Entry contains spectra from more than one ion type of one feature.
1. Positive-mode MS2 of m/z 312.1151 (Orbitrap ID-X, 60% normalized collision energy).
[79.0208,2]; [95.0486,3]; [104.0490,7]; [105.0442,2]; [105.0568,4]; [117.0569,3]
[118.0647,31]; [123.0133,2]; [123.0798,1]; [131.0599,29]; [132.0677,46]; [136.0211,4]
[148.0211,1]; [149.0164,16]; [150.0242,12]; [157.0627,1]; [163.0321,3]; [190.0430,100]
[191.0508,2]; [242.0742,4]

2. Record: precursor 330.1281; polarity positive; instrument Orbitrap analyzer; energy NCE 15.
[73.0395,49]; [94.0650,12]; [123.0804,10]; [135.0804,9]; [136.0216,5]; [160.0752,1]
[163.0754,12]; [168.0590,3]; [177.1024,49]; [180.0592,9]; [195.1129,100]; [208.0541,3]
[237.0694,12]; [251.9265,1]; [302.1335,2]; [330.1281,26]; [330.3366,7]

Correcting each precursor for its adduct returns 329.1184 from 312.1151 as [M+H-H2O]+, 329.1208 from 330.1281 as [M+H]+.
What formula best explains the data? C17H19N3O2S
Identify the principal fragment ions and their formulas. from the [M+H-H2O]+ precursor, 190.0430 C9H8N3S+, 149.0164 C7H5N2S+, 132.0677 C8H8N2+, 131.0599 C8H7N2+, 118.0647 C8H8N+
Tentative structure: Cc1ccc(C)c(OCC(=O)NNC(=S)Nc2ccccc2)c1
